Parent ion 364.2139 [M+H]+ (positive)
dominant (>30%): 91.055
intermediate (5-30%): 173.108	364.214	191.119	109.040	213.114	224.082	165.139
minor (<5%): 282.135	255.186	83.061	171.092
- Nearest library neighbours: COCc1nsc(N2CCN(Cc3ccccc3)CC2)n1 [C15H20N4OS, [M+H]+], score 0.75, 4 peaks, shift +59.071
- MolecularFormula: C21H25N5O
- What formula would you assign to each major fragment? 191.119 C11H15N2O+, 173.108 C11H13N2+, 165.139 C10H17N2+, 109.040 C5H5N2O+, 91.055 C7H7+
- Marker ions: 91.055 = benzyl/tropylium
- Output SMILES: Cn1cc(C(=O)Nc2cnn(Cc3ccccc3)c2)c(C2CCCCC2)n1
- Name: N-(1-benzyl-1H-pyrazol-4-yl)-3-cyclohexyl-1-methyl-1H-pyrazole-4-carboxamide
- Instrument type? Bruker timsTOF Pro 2
- CE: 40 eV
- Collision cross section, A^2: 200.2
